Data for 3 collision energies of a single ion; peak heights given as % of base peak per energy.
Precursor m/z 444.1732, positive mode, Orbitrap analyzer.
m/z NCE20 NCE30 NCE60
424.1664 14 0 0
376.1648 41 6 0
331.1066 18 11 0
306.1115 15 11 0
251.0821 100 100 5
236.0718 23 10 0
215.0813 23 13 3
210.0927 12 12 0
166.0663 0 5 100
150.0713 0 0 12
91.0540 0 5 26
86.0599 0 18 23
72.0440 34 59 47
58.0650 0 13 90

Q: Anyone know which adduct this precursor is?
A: [M+H]+
Q: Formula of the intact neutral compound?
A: C23H23F2N3O4
Q: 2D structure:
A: COc1cccc(C2(c3noc(C(F)(F)c4ccccc4OCC(=O)N(C)C)n3)CC2)c1
